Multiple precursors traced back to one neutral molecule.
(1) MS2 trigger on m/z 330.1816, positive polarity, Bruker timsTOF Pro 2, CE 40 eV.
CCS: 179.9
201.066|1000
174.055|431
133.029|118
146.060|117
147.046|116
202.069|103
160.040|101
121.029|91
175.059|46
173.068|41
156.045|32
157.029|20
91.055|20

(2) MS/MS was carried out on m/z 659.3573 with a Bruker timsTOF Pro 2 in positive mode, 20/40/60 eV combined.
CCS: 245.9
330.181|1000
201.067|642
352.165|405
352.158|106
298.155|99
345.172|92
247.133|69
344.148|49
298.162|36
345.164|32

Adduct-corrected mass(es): 329.1743 from 330.1816 as [M+H]+; 329.1750 from 659.3573 as [2M+H]+.
Molecular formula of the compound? C18H23N3O3
Which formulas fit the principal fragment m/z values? from the [M+H]+ precursor, 201.066 C11H9N2O2+, 174.055 C10H8NO2+, 147.046 C9H7O2+, 146.060 C9H8NO+, 133.029 C8H5O2+
Write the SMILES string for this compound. C1CN(C(=O)c2ccccc2Oc2cnn(C)c2)CCCC1OC
